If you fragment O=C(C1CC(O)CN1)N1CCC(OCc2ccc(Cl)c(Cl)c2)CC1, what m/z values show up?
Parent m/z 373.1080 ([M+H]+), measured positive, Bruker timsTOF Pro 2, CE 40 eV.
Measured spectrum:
68.050 10 C4H6N+
84.081 26 C5H10N+
86.060 100 C4H8NO+
100.077 3 C5H10NO+
158.977 67 C7H5Cl2+
260.062 42 C12H16Cl2NO+
CCS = 177.1
